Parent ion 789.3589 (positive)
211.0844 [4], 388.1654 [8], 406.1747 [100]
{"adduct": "[2M+Na]+", "formula": "C21H25N3O4", "precursor_ion": "C42H50N6NaO8+", "fragments": "406.1747 C21H25N3NaO4+, 211.0844 C11H12N2NaO+", "groups": "amide, benzene ring, piperidine, furan", "smiles": "CCNC(=O)c1cccc(CNC(=O)C2CCCCN2C(=O)c2ccco2)c1", "name": "N-{[3-(ethylcarbamoyl)phenyl]methyl}-1-(furan-2-carbonyl)piperidine-2-carboxamide", "instrument": "Bruker timsTOF Pro 2", "collision_energy": "60 eV", "ccs": "267.7"}
